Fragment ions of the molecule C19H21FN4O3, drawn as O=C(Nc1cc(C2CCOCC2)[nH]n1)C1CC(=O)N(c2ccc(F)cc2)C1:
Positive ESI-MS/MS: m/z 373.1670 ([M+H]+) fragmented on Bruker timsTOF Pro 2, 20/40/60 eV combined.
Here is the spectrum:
strong (>30%): 250.119 [C12H16N3O3+] 124.056 [C7H7FN+] 373.168 [C19H22FN4O3+] 204.114 [C11H14N3O+]
medium (5-30%): 186.103 232.108 [C12H14N3O2+] 222.124 [C11H16N3O2+] 220.109 [C11H14N3O2+]
Collision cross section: 196.3
